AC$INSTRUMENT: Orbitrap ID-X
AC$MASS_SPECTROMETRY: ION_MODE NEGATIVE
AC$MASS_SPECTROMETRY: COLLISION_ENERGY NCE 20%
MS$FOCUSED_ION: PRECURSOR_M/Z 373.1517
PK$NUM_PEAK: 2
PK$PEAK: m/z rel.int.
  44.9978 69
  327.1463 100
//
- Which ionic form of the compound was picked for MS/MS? [M+HCOO]-
- Molecular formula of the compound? C17H20N4O3
- Elucidated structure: CC(C)Oc1ccc(C(=O)NCCNC(=O)c2cnccn2)cc1
